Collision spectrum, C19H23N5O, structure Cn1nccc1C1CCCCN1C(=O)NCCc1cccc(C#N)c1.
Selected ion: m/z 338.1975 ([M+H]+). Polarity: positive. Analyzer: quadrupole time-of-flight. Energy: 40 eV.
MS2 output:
masses = { 83.061, 84.082, 95.061, 121.077, 130.066, 147.092, 149.108, 166.135, 192.114 };
heights = { 82, 100, 7, 3, 11, 3, 11, 3, 28 };
annotation = ["C4H7N2+", "C5H10N+", "C5H7N2+", "C7H9N2+", "C9H8N+", "C9H11N2+", "C9H13N2+", "C9H16N3+", "C10H14N3O+"]
